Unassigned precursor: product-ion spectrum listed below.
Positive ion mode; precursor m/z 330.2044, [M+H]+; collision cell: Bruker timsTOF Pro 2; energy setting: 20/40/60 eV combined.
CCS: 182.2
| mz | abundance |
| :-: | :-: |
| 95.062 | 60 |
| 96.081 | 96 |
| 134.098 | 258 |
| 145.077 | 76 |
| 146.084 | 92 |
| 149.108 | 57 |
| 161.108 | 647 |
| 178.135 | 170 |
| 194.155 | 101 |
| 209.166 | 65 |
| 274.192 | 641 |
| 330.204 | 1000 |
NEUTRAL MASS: 329.1964
PRECURSOR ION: C16H24N7O+
FRAGMENTS: 209.166 C12H21N2O+; 194.155 C12H20NO+; 161.108 C10H13N2+; 149.108 C9H13N2+; 146.084 C9H10N2+; 134.098 C9H12N+; 96.081 C6H10N+
FORMULA: C16H23N7O
RDBE: 9
GROUPS: amide, pyrrolidine
SMILES: CC1CC(CNC(=O)CC2CCC2)CN1c1ccc2nnnn2n1
